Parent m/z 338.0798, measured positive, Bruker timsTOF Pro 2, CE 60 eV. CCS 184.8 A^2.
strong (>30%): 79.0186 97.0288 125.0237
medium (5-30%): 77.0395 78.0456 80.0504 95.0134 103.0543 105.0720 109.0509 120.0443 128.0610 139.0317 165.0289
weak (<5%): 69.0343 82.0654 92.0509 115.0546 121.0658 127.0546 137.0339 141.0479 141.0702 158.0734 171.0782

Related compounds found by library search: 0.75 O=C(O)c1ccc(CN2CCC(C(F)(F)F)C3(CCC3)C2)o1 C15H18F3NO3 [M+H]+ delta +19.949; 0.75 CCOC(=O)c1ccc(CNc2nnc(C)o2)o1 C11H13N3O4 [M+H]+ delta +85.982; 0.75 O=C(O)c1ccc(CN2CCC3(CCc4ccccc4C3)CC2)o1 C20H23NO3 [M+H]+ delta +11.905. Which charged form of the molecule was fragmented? [M+H]+. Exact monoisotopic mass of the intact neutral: 337.0717. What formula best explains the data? C16H16ClNO5. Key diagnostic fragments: 77.0395 = phenyl. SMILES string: Cc1cc(OCC(=O)NCc2ccc(C(=O)O)o2)cc(C)c1Cl.
